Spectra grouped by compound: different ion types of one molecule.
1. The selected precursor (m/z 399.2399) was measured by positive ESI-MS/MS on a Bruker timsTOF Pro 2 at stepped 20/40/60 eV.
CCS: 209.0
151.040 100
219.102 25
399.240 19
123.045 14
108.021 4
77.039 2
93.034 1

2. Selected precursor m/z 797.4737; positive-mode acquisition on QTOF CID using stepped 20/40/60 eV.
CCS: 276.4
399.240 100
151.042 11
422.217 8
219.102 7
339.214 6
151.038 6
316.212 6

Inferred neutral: 398.2326 from 399.2399 as [M+H]+; 398.2332 from 797.4737 as [2M+H]+
FORMULA	C22H30N4O3
FRAGMENTS	from the [M+H]+ precursor, 219.102 C13H15O3+; 151.040 C8H7O3+; 123.045 C7H7O2+
SMILES	CCc1nc(C2CCN(C(=O)c3ccc(OC4CCCC4)c(OC)c3)CC2)n[nH]1
